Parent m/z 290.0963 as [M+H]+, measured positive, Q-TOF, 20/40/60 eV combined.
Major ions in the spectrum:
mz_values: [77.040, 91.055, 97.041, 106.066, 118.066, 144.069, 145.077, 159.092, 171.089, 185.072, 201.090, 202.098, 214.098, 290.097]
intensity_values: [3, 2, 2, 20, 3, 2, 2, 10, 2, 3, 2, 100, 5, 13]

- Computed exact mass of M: 289.0885
- Precursor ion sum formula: C14H16N3O2S+
- Interpreted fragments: 214.098 C12H12N3O+; 202.098 C11H12N3O+; 185.072 C11H9N2O+; 159.092 C10H11N2+; 106.066 C7H8N+
- Formula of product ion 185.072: C11H9N2O+
- What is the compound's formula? C14H15N3O2S
- Note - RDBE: 9
- Structure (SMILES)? N(C(=O)CSC)c1ccc(Oc2ncccn2)cc1C
